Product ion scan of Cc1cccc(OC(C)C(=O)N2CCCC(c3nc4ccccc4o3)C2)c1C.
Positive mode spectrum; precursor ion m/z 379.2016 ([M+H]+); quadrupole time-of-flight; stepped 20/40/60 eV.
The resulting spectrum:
High at m/z 105.071	146.061	149.097	186.092	257.129	379.202.
Mid at m/z 172.076	174.092	201.103	203.118	229.134.
